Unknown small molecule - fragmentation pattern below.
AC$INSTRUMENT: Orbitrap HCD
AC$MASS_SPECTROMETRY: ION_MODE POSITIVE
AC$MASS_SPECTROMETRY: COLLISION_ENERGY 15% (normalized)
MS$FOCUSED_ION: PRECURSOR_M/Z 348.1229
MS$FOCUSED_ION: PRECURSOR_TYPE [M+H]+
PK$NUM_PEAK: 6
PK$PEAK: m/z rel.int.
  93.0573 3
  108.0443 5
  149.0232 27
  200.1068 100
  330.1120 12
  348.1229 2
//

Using [M+H]+, the arithmetic 348.1229 - 1.0073 gives 347.1156 Da for M.
Neutral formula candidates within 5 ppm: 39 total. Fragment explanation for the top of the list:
C19H19F2NOS +0.2 ppm, 100%
C21H17NO4 -0.4 ppm, 100%
C12H19FN5O4P -0.7 ppm, 100%
C11H15F2N7O4 +0.8 ppm, 100%
Candidate C21H17NO4 preferred (-0.4 ppm, RDBE 14); candidates such as C11H15F2N7O4 achieve the same coverage only with more heteroatom kinds.
Diagnostic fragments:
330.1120 C21H16NO3+, loss of water (H2O)
200.1068 C13H14NO+, loss of C8H4O3
149.0232 C8H5O3+, loss of C13H13NO
108.0443 C6H6NO+, loss of C15H12O3
The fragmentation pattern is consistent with Cc1ccc(Oc2ccc(NC(=O)c3ccccc3C(=O)O)cc2)cc1, formula C21H17NO4.
